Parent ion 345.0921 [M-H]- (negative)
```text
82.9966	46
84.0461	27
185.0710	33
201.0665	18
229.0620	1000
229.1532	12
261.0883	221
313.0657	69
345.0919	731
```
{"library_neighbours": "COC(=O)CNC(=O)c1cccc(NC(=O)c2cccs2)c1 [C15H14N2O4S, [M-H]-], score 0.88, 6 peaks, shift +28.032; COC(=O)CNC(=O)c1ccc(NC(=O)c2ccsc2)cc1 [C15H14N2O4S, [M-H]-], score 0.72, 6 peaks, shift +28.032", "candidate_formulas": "C14H19FN2O5S (-1.4 ppm), C17H18N2O4S (+1.9 ppm), C14H17ClF2N4O2 (-4.1 ppm), C14H16F2N2O6 (+5.0 ppm); 92 CHNOPSFCl formulas within 10 ppm", "formula": "C17H18N2O4S", "groups": "ester; amide; methoxy; benzene ring; thiophene", "smiles": "O(C)C(=O)CCCNC(=O)c1cccc(NC(=O)c2cccs2)c1", "instrument": "Bruker timsTOF Pro 2", "collision_energy": "20 eV", "ccs": "185.2"}
